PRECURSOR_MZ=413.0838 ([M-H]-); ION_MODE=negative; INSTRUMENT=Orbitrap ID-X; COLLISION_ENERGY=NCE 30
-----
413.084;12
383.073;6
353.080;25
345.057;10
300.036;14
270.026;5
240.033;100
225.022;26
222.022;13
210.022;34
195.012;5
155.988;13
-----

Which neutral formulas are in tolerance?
C18H15FN6O3S (+0.1 ppm), C17H22N2O6S2 (-2.1 ppm), C12H21Cl2FN8OS (-2.3 ppm), C13H19FN2O12 (-2.7 ppm), C17H26Cl2FO4P (-4.6 ppm); 125 CHNOPSFCl formulas within 5 ppm
Top-ranked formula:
C17H22N2O6S2
Which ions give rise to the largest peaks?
240.033 C10H10NO4S-; 225.022 C10H9O4S-; 210.022 C9H8NO3S-
What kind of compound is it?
Benzenoids / Benzene and substituted derivatives
Write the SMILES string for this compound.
C1(C(=O)NO)N(S(=O)(=O)c2ccc(OCC#CCO)cc2)CCSC1(C)C
What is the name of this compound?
Apratastat
